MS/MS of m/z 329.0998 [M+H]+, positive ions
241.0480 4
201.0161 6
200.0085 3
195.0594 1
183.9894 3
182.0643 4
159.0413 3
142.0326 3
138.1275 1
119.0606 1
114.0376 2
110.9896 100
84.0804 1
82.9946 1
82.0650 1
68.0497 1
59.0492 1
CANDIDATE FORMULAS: C11H13FN6O5 (-1.9 ppm), C7H9F5N10 (-2.0 ppm), C14H20N2O3S2 (+3.0 ppm); 40 CHNOPSFCl formulas within 5 ppm
FORMULA: C14H20N2O3S2
SMILES: O=C(NCC1CCN(S(=O)(=O)C2CC2)CC1)c1ccsc1
INSTRUMENT: Orbitrap ID-X
COLLISION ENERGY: 60% (normalized)
